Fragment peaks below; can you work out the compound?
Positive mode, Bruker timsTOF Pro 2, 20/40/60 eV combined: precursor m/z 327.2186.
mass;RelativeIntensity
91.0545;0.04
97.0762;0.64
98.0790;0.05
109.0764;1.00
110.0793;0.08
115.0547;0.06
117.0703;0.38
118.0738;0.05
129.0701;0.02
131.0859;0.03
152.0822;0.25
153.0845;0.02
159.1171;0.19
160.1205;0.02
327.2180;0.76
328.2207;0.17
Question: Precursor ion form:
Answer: [M+H]+
Question: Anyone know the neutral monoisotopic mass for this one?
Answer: 326.2107
Question: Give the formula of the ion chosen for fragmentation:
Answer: C19H27N4O+
Question: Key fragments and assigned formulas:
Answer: 117.0703 C9H9+, 109.0764 C6H9N2+, 97.0762 C5H9N2+
Question: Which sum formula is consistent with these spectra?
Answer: C19H26N4O
Question: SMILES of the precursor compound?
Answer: Cc1c(CNC(=O)NC2CCC(C)(C)c3ccccc32)cnn1C
